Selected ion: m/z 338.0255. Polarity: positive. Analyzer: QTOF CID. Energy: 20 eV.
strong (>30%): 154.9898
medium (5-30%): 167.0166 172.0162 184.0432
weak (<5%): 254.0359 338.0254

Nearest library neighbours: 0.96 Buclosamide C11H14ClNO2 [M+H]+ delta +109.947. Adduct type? [M+H]+. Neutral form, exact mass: 337.0176. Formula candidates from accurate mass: C16H7F4NOS (-0.7 ppm), C15H12ClNO4S (+2.0 ppm), C8H11F3NO8P (+2.3 ppm), C12H7F4NO6 (-8.1 ppm); 102 CHNOPSFCl formulas within 10 ppm. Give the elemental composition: C15H12ClNO4S. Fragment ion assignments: 184.0432 C8H10NO2S+, 172.0162 C7H7ClNO2+, 167.0166 C8H7O2S+, 154.9898 C7H4ClO2+. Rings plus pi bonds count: 10. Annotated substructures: amide, sulfone, phenol, benzene ring, aryl chloride. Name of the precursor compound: 5-chloro-N-(1,1-dioxo-2,3-dihydro-1lambda6-benzothiophen-3-yl)-2-hydroxybenzamide. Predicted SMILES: O=C(NC1CS(=O)(=O)c2ccccc21)c1cc(Cl)ccc1O.
